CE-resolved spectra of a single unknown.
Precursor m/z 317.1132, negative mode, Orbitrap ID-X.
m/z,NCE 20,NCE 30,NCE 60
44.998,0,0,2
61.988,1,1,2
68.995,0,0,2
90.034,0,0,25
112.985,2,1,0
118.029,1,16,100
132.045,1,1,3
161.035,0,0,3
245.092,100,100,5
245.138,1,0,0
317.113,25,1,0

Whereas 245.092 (C13H13N2O3-) is the most intense fragment under gentle conditions, 118.029 (C7H4NO-) prevails under harsh ones.
What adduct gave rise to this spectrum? [M-H]-. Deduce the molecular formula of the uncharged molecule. C16H18N2O5. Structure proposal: O=C(O)CCN(C(=O)c1nccc2occc12)C1CCOCC1.
